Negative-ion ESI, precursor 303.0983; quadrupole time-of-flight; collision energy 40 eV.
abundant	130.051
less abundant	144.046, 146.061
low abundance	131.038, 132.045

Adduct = [M-H]-
Neutral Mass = 304.1059
Precursor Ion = C15H15N2O5-
Fragments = 146.061 C9H8NO-; 144.046 C9H6NO-; 130.051 C5H8NO3-
Formula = C15H16N2O5
Rdbe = 9
Smiles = O=C(O)C1CN(C(=O)CN2Cc3ccccc3C2=O)CCO1
Name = 4-[2-(1-oxo-2,3-dihydro-1H-isoindol-2-yl)acetyl]morpholine-2-carboxylic acid
